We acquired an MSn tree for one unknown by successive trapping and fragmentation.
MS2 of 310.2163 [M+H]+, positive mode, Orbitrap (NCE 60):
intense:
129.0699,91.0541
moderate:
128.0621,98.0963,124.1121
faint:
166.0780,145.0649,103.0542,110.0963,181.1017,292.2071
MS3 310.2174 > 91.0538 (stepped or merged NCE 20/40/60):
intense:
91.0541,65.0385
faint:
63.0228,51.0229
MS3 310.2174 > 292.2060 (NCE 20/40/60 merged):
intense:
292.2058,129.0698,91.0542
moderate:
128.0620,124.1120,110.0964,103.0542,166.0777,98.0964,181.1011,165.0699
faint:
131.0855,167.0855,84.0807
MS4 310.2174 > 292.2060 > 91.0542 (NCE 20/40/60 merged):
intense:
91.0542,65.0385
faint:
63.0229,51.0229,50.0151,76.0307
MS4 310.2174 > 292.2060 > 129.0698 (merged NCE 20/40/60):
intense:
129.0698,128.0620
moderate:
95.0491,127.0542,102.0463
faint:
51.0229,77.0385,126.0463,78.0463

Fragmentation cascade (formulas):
C21H28NO+ -(C14H21NO)-> C7H7+
C21H28NO+ -(H2O)-> C21H26N+ -(C14H19N)-> C7H7+
C21H28NO+ -(H2O)-> C21H26N+ -(C11H17N)-> C10H9+
formula	C21H27NO
smiles	OC(CCCN1CCCCC1)(c1ccccc1)c1ccccc1
name	Diphenidol
